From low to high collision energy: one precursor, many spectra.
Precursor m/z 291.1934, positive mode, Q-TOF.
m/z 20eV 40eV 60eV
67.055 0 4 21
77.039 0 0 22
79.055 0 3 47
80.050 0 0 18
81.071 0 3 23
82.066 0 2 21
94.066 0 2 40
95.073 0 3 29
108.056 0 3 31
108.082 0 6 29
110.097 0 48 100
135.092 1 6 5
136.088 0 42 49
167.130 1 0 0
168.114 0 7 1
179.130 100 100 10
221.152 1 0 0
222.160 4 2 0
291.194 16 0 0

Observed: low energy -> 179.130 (C9H15N4+) base peak; high energy -> 110.097 (C7H12N+) base peak.
1. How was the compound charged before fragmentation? [M+H]+
2. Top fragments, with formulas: 179.130 C9H15N4+; 136.088 C7H10N3+; 110.097 C7H12N+; 108.082 C7H10N+; 108.056 C5H6N3+; 95.073 C6H9N+; 94.066 C6H8N+; 82.066 C5H8N+
3. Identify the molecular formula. C14H22N6O
4. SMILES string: CCCc1nc(CN2CCCC(Cn3cncn3)C2)no1
